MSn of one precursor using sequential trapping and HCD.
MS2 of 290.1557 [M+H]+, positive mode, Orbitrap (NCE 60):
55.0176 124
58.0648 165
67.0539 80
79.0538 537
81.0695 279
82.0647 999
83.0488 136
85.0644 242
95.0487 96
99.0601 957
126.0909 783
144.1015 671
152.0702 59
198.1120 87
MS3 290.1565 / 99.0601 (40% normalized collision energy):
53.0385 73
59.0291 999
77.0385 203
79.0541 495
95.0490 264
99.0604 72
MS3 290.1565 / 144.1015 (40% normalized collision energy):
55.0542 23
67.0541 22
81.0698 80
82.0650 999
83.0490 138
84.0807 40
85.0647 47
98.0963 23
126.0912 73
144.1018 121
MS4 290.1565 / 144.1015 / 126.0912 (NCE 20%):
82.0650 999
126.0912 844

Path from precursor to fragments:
C14H22F2NO3+, minus C8H14FNO3 gives C6H8F+
C14H22F2NO3+, minus C7H8F2O gives C7H14NO2+, minus H2O gives C7H12NO+
formula: C14H21F2NO3
smiles: O=C(O)CC1CCN(C(=O)C2CCC(F)(F)CC2)CC1
